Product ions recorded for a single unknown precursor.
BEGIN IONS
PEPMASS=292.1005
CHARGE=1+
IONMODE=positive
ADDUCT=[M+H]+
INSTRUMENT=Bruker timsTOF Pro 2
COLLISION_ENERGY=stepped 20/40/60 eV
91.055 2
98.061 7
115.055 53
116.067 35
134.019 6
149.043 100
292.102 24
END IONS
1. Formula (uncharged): C15H17NO3S
2. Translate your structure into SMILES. O=C(C1SCCc2ccccc21)N1CCC(C(=O)O)C1
